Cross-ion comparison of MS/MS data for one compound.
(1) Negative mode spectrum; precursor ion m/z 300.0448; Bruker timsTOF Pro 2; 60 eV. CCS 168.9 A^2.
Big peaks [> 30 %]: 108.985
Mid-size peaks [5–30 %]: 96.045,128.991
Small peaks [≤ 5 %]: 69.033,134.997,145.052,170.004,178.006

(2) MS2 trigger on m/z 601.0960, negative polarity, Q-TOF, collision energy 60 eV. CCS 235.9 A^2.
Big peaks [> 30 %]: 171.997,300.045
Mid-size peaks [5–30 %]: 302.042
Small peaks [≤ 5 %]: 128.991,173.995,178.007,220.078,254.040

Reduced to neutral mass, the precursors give 301.0521 from 300.0448 as [M-H]-, 301.0516 from 601.0960 as [2M-H]-.
1. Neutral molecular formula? C13H13ClFNO4
2. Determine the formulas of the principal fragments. from the [2M-H]- precursor, 300.045 C13H12ClFNO4-; 171.997 C7H4ClFNO-
3. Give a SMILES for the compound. C1CN(C(=O)c2ccc(Cl)cc2F)CCC1(O)C(=O)O
4. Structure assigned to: 1-(4-chloro-2-fluorobenzoyl)-4-hydroxypiperidine-4-carboxylic acid
